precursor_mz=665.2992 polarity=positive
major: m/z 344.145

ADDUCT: [2M+Na]+
FORMULA: C15H22F3NO3
INSTRUMENT: Bruker timsTOF Pro 2
COLLISION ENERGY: stepped 20/40/60 eV
CCS: 259.5
